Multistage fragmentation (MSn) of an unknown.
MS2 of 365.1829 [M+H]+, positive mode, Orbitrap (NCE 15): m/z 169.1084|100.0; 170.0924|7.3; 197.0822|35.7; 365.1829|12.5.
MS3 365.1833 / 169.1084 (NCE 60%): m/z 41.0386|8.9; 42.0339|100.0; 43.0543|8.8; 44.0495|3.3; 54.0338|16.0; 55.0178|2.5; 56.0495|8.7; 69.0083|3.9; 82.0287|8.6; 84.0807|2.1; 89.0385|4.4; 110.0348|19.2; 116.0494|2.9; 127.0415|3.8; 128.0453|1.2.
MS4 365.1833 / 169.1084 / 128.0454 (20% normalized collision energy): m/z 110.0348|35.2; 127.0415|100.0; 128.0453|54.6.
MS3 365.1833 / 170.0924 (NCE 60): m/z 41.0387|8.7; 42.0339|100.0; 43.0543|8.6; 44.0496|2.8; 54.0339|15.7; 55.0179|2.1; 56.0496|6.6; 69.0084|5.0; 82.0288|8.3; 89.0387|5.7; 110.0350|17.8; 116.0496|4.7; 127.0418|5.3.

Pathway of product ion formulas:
C18H21N8O+, minus C11H8N4 gives C7H13N4O+
FORMULA	C18H20N8O
SMILES	n1nn(C(C)C)c(C)c1C(=O)Nc1[nH]nc2c1c(-c1ccccc1)nn2C
